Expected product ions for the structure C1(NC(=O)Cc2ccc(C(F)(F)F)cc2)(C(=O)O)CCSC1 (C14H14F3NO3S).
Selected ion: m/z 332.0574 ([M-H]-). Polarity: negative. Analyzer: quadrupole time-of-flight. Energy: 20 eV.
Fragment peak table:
# Peak m/z;Int.
102.038;7
146.028;100
159.042;35
185.022;17
242.080;70
254.080;7
288.068;9
332.056;17
Collision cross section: 176.7
